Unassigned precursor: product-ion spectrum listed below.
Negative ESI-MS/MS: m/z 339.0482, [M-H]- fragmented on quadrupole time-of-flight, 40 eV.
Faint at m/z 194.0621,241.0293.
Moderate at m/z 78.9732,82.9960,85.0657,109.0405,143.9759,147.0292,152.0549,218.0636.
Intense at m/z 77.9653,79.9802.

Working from [M-H]-: M = 339.0482 + 1.0073 = 340.0555 Da.
The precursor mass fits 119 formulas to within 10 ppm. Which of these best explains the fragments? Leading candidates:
C12H10F2N6O2S +0.2 ppm, 100%
C14H16N2O4S2 +1.0 ppm, 100%
C11H17FN2O5S2 -2.4 ppm, 100%
Fragment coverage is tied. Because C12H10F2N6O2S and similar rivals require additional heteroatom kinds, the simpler C14H16N2O4S2 is chosen (+1.0 ppm; RDBE 8).
Formulas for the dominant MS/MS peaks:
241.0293 C9H9N2O4S-, loss of C5H6S
218.0636 C12H12NOS-, loss of C2H3NO3S
152.0549 C8H10NS-, loss of C6H5NO4S
143.9759 C4H2NO3S-, loss of C10H13NOS
82.9960 C4H3S-, loss of C10H12N2O4S
79.9802 H2NO2S-, loss of C14H13NO2S
78.9732 HNO2S-, loss of C14H14NO2S
77.9653 NO2S-, loss of C14H15NO2S
Observed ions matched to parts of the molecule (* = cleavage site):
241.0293 *N(C(=O)c1cc(S(N)(=O)=O)oc1C)C1CC1
152.0549 *N(Cc1cccs1)C1CC1
143.9759 *c1cc(S(N)(=O)=O)oc1*
82.9960 *c1cccs1
Identified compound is N-cyclopropyl-2-methyl-5-sulfamoyl-N-[(thiophen-2-yl)methyl]furan-3-carboxamide; C14H16N2O4S2; Cc1oc(S(N)(=O)=O)cc1C(=O)N(Cc1cccs1)C1CC1
